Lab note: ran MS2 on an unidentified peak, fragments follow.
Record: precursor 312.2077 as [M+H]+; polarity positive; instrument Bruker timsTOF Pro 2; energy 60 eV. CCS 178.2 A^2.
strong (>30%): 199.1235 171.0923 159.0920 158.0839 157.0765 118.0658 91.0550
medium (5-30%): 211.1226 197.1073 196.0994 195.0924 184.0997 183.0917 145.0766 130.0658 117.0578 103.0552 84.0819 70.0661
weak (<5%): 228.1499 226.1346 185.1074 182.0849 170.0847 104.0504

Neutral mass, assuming [M+H]+: 312.2077 - 1.0073 = 311.2004 Da.
Formula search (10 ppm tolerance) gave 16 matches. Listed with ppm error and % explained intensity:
C16H26FN3O2 -1.5 ppm, 30%
C19H25N3O +2.1 ppm, 100%
C17H30NO2P -3.2 ppm, 63%
C9H23F2N9O +3.4 ppm, 59%
C12H22FN9 +7.1 ppm, 76%
Assigned: C19H25N3O; ppm error +2.1; rings + double bonds 9.
Main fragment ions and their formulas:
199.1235 C13H15N2+, loss of C6H11NO
195.0924 C13H11N2+, loss of C6H15NO
171.0923 C11H11N2+, loss of C8H15NO
159.0920 C10H11N2+, loss of C9H15NO
158.0839 C10H10N2+, loss of C9H16NO
157.0765 C10H9N2+, loss of C9H17NO
145.0766 C9H9N2+, loss of C10H17NO
118.0658 C8H8N+, loss of C11H18N2O
117.0578 C8H7N+, loss of C11H19N2O
Assign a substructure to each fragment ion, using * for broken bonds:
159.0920 *C(*)c1nc(-c2ccccc2)c[nH]1
158.0839 *C(*)c1nc(-c2ccccc2)c[nH]1
157.0765 *C(*)c1nc(-c2ccccc2)c[nH]1
145.0766 *c1nc(-c2ccccc2)c[nH]1
Answer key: 3-methyl-1-[3-(4-phenyl-1H-imidazol-2-yl)piperidin-1-yl]butan-1-one (C19H25N3O); SMILES CC(C)CC(=O)N1CCCC(c2nc(-c3ccccc3)c[nH]2)C1
